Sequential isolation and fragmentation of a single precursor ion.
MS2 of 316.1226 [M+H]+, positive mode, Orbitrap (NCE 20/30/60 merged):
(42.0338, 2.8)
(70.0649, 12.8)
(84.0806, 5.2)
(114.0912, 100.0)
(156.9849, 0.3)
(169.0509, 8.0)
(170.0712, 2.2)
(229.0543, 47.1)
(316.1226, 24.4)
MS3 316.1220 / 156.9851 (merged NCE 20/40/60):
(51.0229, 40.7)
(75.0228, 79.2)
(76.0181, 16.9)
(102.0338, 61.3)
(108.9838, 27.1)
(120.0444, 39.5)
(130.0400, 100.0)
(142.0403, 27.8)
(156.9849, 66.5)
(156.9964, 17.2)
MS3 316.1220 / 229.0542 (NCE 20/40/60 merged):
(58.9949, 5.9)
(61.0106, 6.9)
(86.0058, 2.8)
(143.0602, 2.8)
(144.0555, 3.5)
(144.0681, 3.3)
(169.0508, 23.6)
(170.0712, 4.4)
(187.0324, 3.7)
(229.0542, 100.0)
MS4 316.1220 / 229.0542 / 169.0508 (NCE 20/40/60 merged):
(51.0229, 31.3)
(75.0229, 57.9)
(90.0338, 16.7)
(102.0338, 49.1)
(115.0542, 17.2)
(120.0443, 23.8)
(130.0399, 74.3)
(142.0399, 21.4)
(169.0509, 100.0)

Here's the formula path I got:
C15H18N5OS+, minus C4H9NO gives C11H9N4S+, minus C2H4S gives C9H5N4+
Which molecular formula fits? C15H17N5OS
Compound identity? 3-[(2-morpholin-4-ylethyl)thio]-5H-[1,2,4]triazino[5,6-b]indole
What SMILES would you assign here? c1cccc2[nH]c3nc(SCCN4CCOCC4)nnc3c12
